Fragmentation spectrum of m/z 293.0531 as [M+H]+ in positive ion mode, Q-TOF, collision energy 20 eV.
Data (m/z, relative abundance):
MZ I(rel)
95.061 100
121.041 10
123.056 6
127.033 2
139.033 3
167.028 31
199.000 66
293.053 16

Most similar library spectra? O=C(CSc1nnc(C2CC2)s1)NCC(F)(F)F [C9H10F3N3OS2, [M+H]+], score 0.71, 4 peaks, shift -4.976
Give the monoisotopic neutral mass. 292.0453
Formulas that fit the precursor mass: C12H12N4OS2 (+2.0 ppm), C11H14ClFN2O2S (+3.3 ppm), C10H17N2O2PS2 (-3.7 ppm), C7H4F4N8O (+4.8 ppm), C11H9ClN6O2 (-5.9 ppm); 68 CHNOPSFCl formulas within 10 ppm
Elemental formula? C12H12N4OS2
Top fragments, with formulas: 199.000 C7H7N2OS2+; 167.028 C7H7N2OS+; 123.056 C6H7N2O+; 121.041 C6H5N2O+; 95.061 C5H7N2+
What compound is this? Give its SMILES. O=C(CSc1nnc(C2CC2)s1)Nc1ccncc1
